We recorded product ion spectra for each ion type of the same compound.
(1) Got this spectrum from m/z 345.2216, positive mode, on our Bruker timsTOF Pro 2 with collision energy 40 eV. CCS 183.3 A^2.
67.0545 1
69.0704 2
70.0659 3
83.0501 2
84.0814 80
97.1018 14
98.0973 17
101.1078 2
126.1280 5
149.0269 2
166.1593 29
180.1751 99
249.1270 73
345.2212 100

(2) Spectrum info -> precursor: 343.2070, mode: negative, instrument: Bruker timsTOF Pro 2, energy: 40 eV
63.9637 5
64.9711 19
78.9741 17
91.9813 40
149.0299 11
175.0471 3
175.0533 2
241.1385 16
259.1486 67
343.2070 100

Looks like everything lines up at 344.2143 from 345.2216 as [M+H]+, 344.2143 from 343.2070 as [M-H]- neutral.
formula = C17H32N2O3S
fragments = from the [M+H]+ precursor, 249.1270 C10H21N2O3S+; 180.1751 C12H22N+; 166.1593 C11H20N+; 98.0973 C6H12N+; 84.0814 C5H10N+
smiles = O=S(=O)(CC1CCOC1)NCC1CCCN1CC1CCCCC1
